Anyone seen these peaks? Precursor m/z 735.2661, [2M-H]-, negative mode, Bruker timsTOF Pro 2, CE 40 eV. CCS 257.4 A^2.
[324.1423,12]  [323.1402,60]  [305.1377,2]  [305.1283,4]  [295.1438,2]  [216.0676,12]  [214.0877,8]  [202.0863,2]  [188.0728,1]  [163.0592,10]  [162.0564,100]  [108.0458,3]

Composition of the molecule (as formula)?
C20H20N2O5
Which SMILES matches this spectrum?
CC1Oc2ccccc2N(CCC(=O)NC(C(=O)O)c2ccccc2)C1=O
